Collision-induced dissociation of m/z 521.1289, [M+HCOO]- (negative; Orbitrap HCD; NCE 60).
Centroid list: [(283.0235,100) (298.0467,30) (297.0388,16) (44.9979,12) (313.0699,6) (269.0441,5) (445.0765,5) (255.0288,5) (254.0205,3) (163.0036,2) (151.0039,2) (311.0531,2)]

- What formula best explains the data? C23H24O11
- Output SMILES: COc1cc2oc(-c3ccc(OC4OC(CO)C(O)C(O)C4O)cc3)cc(=O)c2c(O)c1OC
- So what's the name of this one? Cirsimarin
- Taxa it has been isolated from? Microtea debilis, Cirsium rhinoceros, among others
